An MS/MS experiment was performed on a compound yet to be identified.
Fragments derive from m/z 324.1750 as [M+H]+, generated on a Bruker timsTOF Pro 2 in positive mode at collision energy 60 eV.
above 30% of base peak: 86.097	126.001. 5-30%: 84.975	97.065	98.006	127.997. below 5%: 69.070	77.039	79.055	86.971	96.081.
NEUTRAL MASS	323.1667
PRECURSOR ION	C16H26N3O2S+
FRAGMENTS	126.001 C5H4NOS+, 98.006 C4H4NS+, 97.065 C6H9O+, 86.097 C5H12N+
FORMULA	C16H25N3O2S
RDBE	6
GROUPS	amide; tertiary amine; piperidine
SMILES	Cc1nscc1C(=O)NCC1(N2CCCCC2)CCOCC1
